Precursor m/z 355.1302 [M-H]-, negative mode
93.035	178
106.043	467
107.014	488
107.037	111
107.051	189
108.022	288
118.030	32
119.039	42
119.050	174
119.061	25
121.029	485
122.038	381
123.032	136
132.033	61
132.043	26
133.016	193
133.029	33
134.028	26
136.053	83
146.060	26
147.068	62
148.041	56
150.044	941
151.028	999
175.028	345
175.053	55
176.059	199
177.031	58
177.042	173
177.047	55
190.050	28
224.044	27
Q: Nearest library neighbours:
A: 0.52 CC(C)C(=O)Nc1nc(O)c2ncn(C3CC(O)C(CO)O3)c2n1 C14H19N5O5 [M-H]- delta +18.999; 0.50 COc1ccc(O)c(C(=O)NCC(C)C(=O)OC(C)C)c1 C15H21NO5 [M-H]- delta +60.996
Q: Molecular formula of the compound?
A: C19H20N2O5
Q: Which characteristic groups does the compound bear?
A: amide, methoxy, benzene ring
Q: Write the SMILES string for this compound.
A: COc1cc(C(=O)NC2COc3ccccc3C2)ccc1OCC(N)=O
Q: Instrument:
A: Bruker timsTOF Pro 2
Q: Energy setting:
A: 60 eV
Q: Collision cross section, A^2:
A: 194.1
